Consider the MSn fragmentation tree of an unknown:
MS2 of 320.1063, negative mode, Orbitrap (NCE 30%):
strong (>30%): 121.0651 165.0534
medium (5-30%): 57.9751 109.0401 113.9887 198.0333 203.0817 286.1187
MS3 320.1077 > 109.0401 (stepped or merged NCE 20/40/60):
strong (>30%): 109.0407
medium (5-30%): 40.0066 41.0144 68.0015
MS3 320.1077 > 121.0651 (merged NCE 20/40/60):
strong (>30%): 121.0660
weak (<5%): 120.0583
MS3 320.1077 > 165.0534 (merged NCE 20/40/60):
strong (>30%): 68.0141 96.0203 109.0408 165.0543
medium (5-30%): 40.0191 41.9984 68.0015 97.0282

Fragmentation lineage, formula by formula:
C15H18N3O3S- -(C7H9N3O2S)-> C8H9O-
1. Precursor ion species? [M-H]-
2. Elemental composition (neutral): C15H19N3O3S
3. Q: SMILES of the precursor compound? c1ccc(C)c(OCC(=O)NNC(=S)NC(=O)C2CC2)c1C
4. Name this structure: N-({2-[(2,6-dimethylphenoxy)acetyl]hydrazino}carbothioyl)cyclopropanecarboxamide
